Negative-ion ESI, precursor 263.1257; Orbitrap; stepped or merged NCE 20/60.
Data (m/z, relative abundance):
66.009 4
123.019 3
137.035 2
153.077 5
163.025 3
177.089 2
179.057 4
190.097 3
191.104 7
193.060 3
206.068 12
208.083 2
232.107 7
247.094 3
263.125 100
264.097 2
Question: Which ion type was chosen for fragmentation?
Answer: [M-H]-
Question: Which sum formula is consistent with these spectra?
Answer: C11H16N6O2
Question: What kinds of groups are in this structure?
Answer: methoxy; secondary amine; piperazine; pyrimidine
Question: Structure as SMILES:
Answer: COCc1cc(=O)n2[nH]c(N3CCNCC3)nc2n1
